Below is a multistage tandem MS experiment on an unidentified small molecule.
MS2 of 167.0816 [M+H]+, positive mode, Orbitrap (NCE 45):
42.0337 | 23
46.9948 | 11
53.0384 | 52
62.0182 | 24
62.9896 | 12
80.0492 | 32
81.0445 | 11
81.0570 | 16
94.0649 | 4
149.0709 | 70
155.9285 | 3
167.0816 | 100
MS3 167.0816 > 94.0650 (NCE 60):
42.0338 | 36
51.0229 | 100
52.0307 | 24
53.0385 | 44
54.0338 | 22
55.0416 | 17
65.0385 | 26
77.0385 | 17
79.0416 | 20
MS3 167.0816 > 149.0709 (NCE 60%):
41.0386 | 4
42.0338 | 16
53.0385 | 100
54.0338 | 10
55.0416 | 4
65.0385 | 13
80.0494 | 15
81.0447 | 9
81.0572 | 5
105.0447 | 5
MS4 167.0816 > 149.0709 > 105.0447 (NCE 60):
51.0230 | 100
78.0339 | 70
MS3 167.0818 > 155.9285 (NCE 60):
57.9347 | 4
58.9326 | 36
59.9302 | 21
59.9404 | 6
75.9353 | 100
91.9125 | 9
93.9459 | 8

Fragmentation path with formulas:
C8H11N2O2+ -(H2O)-> C8H9N2O+ -(C2H4O)-> C6H5N2+
Formula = C8H10N2O2
Smiles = Cn1nc(C(=O)O)cc1C1CC1
